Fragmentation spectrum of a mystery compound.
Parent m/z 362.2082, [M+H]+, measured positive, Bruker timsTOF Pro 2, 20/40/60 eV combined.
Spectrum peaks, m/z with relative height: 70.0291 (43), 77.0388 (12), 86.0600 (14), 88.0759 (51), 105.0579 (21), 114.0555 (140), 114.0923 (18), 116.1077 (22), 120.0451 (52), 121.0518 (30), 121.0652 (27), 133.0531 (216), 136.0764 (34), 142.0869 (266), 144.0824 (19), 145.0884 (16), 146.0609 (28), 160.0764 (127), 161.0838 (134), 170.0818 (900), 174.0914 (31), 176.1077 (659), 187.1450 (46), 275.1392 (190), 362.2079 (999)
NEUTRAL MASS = 361.2002
PRECURSOR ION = C19H28N3O4+
FRAGMENTS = 275.1392 C15H19N2O3+, 176.1077 C11H14NO+, 170.0818 C8H12NO3+, 142.0869 C7H12NO2+, 133.0531 C8H7NO+
NEUTRAL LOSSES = C4H9NO (morpholine) to 275.1392
FORMULA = C19H27N3O4
RDBE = 8
GROUPS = amide, methoxy, aniline nitrogen, benzene ring, morpholine, pyrrolidine
SMILES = COc1ccccc1N1CCC(NC(=O)CCC(=O)N2CCOCC2)C1
